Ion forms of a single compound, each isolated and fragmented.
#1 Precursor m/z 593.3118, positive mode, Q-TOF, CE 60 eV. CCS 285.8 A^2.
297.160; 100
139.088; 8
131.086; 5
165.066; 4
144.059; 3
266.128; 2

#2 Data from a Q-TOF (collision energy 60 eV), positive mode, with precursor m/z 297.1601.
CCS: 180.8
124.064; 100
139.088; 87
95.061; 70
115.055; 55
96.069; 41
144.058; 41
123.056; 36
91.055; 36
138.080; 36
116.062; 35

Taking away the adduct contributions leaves 296.1523 from 593.3118 as [2M+H]+; 296.1528 from 297.1601 as [M+H]+.
- Which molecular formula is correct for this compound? C18H20N2O2
- Fragment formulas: from the [2M+H]+ precursor, 297.160 C18H21N2O2+, 165.066 C8H9N2O2+, 139.088 C7H11N2O+, 131.086 C10H11+
- Write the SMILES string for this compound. Cc1cc(=O)n(C)cc1NC(=O)C1CC1c1ccccc1C
